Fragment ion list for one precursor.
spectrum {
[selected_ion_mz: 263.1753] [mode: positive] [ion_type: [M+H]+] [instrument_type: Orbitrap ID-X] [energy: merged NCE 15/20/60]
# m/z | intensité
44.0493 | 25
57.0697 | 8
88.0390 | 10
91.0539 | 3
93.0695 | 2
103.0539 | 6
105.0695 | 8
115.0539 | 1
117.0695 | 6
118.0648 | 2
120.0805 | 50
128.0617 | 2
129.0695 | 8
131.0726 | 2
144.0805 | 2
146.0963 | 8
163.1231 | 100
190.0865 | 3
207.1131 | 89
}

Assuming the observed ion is [M+H]+, M is 263.1753 - 1.0073 = 262.1680 Da.
At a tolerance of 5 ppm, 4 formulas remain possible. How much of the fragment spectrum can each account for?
C15H22N2O2 -0.4 ppm, 100%
C10H23ClN6 +2.9 ppm, 10%
C8H22N8S -3.0 ppm, 38%
C12H23FN2O3 -4.8 ppm, 41%
Given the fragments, C15H22N2O2 is the most plausible formula (-0.4 ppm; RDBE 6).
Candidate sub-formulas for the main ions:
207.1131 C11H15N2O2+, loss of butene (C4H8)
163.1231 C10H15N2+, loss of a Boc group, as isobutene + CO2 (C5H8O2)
129.0695 C10H9+, loss of C5H14N2O2
120.0805 C8H10N+, loss of C7H13NO2
88.0390 C3H6NO2+, loss of C12H17N
57.0697 C4H9+, loss of C11H14N2O2; butyl cation
44.0493 C2H6N+, loss of C13H17NO2
Matched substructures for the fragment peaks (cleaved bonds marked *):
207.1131 *OC(=O)N1CCNCC1c1ccccc1
163.1231 *N1CCNCC1c1ccccc1
120.0805 *NCC(*)c1ccccc1
57.0697 *C(C)(C)C
The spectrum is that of tert-Butyl 2-phenylpiperazine-1-carboxylate, C15H22N2O2, SMILES CC(C)(C)OC(=O)N1CCNCC1c1ccccc1.
